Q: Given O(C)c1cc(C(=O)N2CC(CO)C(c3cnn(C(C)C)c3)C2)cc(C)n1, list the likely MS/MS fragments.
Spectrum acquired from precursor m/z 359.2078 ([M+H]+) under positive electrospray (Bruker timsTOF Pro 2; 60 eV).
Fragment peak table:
STRONG [>30%]: [80.050 [C5H6N+],81.046 [C4H5N2+],92.050 [C6H6N+],107.061 [C6H7N2+],109.053,122.061 [C7H8NO+],123.069,133.077 [C8H9N2+],150.056 [C8H8NO2+]]
MEDIUM [5-30%]: [90.035 [C6H4N+],94.066 [C6H8N+],106.065 [C7H8N+],108.045 [C6H6NO+],119.061 [C7H7N2+],120.046 [C7H6NO+],121.077 [C7H9N2+],136.040 [C7H6NO2+],137.047,179.082 [C9H11N2O2+],317.162 [C16H21N4O3+]]
CCS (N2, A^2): 191.6
